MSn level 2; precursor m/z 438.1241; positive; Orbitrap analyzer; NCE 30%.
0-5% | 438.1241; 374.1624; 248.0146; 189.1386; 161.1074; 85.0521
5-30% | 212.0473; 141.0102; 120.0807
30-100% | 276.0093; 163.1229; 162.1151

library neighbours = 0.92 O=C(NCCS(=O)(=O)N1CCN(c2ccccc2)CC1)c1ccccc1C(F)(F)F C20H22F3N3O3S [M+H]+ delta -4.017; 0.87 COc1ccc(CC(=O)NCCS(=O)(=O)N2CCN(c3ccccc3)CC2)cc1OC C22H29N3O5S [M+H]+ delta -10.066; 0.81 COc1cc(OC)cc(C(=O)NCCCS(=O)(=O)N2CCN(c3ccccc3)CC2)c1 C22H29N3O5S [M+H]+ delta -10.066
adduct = [M+H]+
formula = C20H24ClN3O4S
fragments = 276.0093 C10H11ClNO4S+; 212.0473 C10H11ClNO2+; 163.1229 C10H15N2+; 162.1151 C10H14N2+; 161.1074 C10H13N2+; 141.0102 C7H6ClO+; 120.0807 C8H10N+; 85.0521 C4H7NO+
smiles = C1CN(S(=O)(=O)CCNC(=O)COc2ccc(Cl)cc2)CCN1c1ccccc1
